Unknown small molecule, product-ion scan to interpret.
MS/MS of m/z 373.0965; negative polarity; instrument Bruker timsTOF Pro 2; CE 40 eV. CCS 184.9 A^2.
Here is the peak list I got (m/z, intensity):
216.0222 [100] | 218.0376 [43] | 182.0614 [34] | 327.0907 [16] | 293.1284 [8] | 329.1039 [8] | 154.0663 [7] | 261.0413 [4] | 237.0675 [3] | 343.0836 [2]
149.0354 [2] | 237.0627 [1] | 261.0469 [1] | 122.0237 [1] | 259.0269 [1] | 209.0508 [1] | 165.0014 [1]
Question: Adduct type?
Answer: [M-H]-
Question: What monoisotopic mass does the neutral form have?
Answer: 374.1033
Question: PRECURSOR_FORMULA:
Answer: C19H18ClN2O4-
Question: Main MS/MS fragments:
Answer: 327.0907 C18H16ClN2O2-, 293.1284 C18H17N2O2-, 218.0376 C12H9ClNO-, 216.0222 C12H7ClNO-, 182.0614 C12H8NO-
Question: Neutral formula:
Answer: C19H19ClN2O4
Question: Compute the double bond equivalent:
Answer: 11
Question: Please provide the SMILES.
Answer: C(=O)(O)C1(C)CCN(C(=O)c2ccc(=O)n(Cc3ccccc3Cl)c2)C1
